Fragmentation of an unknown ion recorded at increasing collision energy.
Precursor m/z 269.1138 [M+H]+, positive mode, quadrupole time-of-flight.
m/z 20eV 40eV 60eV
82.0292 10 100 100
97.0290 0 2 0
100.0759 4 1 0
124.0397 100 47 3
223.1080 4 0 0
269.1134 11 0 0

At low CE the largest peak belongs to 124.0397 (C6H6NO2+); by high CE, 82.0292 (C4H4NO+) is largest.
fragments: 124.0397 C6H6NO2+; 82.0292 C4H4NO+
formula: C12H16N2O5
name: rac-(2R,6R)-4-(3,5-dimethyl-1,2-oxazole-4-carbonyl)-6-methylmorpholine-2-carboxylic acid
smiles: Cc1noc(C)c1C(=O)N1CC(C)OC(C(=O)O)C1
